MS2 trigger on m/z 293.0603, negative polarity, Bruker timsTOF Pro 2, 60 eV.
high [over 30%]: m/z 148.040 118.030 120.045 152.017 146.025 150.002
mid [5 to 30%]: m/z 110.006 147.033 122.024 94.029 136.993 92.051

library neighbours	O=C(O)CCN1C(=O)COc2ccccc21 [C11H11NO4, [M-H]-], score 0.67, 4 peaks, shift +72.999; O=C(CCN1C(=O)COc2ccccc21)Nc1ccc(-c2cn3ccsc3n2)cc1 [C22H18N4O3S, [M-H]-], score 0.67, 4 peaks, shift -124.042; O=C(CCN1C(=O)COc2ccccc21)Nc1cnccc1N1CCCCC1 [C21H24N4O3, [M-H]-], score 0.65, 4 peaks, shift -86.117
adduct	[M-H]-
formula	C13H14N2O4S
fragments	152.017 C7H6NOS-, 150.002 C7H4NOS-, 122.024 C6H4NO2-, 110.006 C5H4NS-, 94.029 C5H4NO-
groups	carboxylic acid; amide; furan; thiazole
smiles	CC(C)c1ncc(C(=O)NCc2ccc(C(=O)O)o2)s1
name	5-({[2-(propan-2-yl)-1,3-thiazol-5-yl]formamido}methyl)furan-2-carboxylic acid
